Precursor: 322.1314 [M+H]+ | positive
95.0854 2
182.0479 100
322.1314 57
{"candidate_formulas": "C15H20N3O3P (-0.3 ppm), C16H20ClN3O2 (-0.9 ppm), C7H22ClFN7O2P (-1.2 ppm), C11H23ClF3N3S (-3.8 ppm), C17H15N5O2 (+4.8 ppm); 21 CHNOPSFCl formulas within 5 ppm", "formula": "C16H20ClN3O2", "fragments": "182.0479 C8H9ClN3+", "smiles": "Cn1c(NC(=O)CCC2CCOCC2)nc2c(Cl)cccc21", "instrument": "Orbitrap ID-X", "collision_energy": "20% (normalized)"}
